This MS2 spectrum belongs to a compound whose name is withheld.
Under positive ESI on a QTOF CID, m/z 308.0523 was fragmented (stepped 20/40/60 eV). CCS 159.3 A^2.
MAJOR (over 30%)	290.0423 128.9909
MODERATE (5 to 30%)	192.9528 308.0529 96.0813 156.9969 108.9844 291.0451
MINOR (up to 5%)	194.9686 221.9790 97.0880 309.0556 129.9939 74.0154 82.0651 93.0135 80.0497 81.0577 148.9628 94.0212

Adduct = [M+H]+
Neutral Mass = 307.0445
Precursor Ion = C12H16ClFNO3S+
Fragments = 290.0423 C12H14ClFNO2S+, 221.9790 C7H6ClFNO2S+, 194.9686 C6H5ClFO2S+, 192.9528 C6H3ClFO2S+, 128.9909 C6H3ClF+, 108.9844 C6H2Cl+, 96.0813 C6H10N+
Formula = C12H15ClFNO3S
Name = [(3S,4S)-1-(3-chloro-2-fluorobenzenesulfonyl)-4-methylpyrrolidin-3-yl]methanol
Smiles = CC1CN(S(=O)(=O)c2cccc(Cl)c2F)CC1CO
